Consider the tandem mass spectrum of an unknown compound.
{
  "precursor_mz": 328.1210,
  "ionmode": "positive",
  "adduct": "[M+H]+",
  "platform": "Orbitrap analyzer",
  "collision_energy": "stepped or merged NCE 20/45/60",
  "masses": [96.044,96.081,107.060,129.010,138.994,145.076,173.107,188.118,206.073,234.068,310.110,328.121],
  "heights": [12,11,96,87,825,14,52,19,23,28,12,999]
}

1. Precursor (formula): C18H19ClN3O+
2. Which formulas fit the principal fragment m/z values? 173.107 C11H13N2+; 138.994 C7H4ClO+; 107.060 C6H7N2+
3. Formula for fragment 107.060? C6H7N2+
4. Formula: C18H18ClN3O
5. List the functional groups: amide, aniline nitrogen, benzene ring, pyridine, pyrrolidine, aryl chloride
6. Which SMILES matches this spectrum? O=C(c1cccc(Cl)c1)N1CCC2CN(c3ccccn3)CC21
7. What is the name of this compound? 2-[1-(3-chlorobenzoyl)-octahydropyrrolo[3,4-b]pyrrol-5-yl]pyridine
